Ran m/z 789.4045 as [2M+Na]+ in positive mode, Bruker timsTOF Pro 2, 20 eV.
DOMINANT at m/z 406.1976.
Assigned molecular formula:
C19H25N7O2
